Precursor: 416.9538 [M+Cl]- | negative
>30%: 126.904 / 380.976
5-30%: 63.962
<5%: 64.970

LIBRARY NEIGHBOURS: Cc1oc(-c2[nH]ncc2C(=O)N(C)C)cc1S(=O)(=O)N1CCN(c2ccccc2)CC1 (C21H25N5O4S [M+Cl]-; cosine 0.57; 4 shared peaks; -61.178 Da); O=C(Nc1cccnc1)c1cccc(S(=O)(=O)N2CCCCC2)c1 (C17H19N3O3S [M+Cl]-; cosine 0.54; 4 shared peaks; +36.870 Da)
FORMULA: C11H15IN2O3S
FRAGMENTS: 380.976 C11H14IN2O3S-
RDBE: 5
SMILES: c1(I)cccc(CNS(=O)(=O)N2CCOCC2)c1
NAME: N-[(3-iodophenyl)methyl]morpholine-4-sulfonamide
INSTRUMENT: Orbitrap ID-X
COLLISION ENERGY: stepped or merged NCE 15/20/60
